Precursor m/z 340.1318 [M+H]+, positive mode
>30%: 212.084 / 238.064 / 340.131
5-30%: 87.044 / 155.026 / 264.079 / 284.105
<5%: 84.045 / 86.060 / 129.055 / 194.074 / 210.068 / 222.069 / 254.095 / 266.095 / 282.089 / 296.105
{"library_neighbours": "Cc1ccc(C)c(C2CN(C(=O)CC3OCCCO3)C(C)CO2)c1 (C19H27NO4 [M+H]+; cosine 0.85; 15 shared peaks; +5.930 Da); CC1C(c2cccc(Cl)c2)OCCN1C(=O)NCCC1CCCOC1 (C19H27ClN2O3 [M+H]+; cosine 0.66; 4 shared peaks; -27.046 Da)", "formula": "C17H22ClNO4", "smiles": "CC1COC(c2ccccc2Cl)CN1C(=O)CC1OCCCO1", "instrument": "Bruker timsTOF Pro 2", "collision_energy": "20 eV", "ccs": "170.8"}
